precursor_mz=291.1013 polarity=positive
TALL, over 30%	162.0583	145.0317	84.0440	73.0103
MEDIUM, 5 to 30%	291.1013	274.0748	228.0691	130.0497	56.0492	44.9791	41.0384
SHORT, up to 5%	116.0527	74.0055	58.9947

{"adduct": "[M+H]+", "candidate_formulas": "C11H18N2O5S (+1.3 ppm), C13H15N4O2P (+2.6 ppm), C12H14N6OS (-3.3 ppm); 23 CHNOPSFCl formulas within 5 ppm", "formula": "C11H18N2O5S", "class": "Organic acids and derivatives / Carboxylic acids and derivatives", "np_class": "Amino acids and Peptides; Small peptides; Dipeptides", "smiles": "C=CCSCC(NC(=O)CCC(N)C(=O)O)C(=O)O", "name": "gamma-Glutamyl-S-allylcysteine", "main_family": "Amaryllidaceae", "instrument": "Orbitrap ID-X", "collision_energy": "NCE 15/20/60 merged"}
